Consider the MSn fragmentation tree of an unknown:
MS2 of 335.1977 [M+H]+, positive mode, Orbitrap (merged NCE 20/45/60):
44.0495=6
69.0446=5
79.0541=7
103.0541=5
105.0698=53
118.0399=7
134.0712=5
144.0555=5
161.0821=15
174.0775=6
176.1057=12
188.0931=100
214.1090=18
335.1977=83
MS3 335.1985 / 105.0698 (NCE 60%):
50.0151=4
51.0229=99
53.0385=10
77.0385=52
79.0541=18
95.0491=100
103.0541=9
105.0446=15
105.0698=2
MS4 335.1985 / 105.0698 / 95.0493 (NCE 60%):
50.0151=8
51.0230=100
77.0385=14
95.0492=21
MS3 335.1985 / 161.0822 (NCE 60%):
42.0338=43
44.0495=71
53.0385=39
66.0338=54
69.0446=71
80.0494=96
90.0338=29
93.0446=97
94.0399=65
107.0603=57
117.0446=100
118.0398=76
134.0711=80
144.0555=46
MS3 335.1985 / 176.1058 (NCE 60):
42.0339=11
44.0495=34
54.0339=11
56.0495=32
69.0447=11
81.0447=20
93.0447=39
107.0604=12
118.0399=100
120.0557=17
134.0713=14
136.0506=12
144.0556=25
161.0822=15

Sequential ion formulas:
C19H23N6+, minus C11H14N6 gives C8H9+
C19H23N6+, minus C11H14N2 gives C8H9N4+
C19H23N6+, minus C10H11N2 gives C9H12N4+
Formula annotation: C19H22N6. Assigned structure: c1ccc(CCN2CCN(c3cc(-n4ccnc4)ncn3)CC2)cc1.
